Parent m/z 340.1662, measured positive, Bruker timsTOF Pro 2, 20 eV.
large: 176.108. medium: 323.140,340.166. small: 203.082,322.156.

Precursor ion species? [M+H]+
Anyone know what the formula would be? C19H21N3O3
Major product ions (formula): 323.140 C19H19N2O3+; 203.082 C11H11N2O2+; 176.108 C11H14NO+
Connectivity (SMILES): NC(=O)c1ccccc1NC(=O)CN1CCOCC1c1ccccc1
